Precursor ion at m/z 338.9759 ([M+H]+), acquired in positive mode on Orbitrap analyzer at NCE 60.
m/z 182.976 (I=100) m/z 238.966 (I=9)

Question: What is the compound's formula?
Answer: C14H8Cl2N2O2S
Question: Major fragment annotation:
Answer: 238.966 C11H5Cl2O2+; 182.976 C9H5Cl2+
Question: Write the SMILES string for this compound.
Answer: O=C(Nc1nccs1)c1ccc(-c2ccc(Cl)cc2Cl)o1
